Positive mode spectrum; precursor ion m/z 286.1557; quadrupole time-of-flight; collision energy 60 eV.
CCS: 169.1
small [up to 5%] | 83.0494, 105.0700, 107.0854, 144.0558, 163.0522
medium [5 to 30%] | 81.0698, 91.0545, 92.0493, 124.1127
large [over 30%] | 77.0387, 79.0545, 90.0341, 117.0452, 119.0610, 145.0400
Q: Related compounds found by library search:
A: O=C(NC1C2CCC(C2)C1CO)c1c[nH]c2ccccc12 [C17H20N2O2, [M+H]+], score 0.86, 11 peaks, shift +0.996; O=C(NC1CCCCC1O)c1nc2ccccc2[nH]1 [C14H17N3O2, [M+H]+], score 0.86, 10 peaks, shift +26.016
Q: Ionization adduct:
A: [M+H]+
Q: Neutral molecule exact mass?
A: 285.1477
Q: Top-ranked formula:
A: C16H19N3O2
Q: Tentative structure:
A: O=C(NC1C2CCC(C2)C1CO)c1nc2ccccc2[nH]1
